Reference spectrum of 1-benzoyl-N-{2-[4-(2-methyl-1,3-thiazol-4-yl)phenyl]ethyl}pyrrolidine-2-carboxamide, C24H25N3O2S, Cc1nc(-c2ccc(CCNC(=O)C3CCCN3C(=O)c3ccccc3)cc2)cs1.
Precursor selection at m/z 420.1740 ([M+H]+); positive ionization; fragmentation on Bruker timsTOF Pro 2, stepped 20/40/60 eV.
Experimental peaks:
    (77.039; 99)
    (105.034; 1000)
    (174.092; 398)
    (202.087; 363)
    (420.175; 165)
CCS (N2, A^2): 191.4
